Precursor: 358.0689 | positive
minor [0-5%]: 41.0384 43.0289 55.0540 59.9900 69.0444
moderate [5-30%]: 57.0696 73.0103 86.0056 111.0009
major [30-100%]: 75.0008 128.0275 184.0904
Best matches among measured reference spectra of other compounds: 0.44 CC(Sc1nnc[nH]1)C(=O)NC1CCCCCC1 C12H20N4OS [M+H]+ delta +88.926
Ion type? [M+H]+
Which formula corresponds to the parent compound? C13H20BrN5S
Suggested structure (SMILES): CCCCNc1nnc(CCn2nc(C)c(Br)c2C)s1
Instrument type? Orbitrap ID-X
Energy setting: 60% (normalized)
